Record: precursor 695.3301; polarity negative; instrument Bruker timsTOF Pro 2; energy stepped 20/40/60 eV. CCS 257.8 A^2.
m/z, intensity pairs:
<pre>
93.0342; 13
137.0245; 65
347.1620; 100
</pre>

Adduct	[2M-H]-
Formula	C18H24N2O5
Smiles	CCC(=O)N1CCCC(C(=O)NCCOc2ccc(C(=O)O)cc2)C1
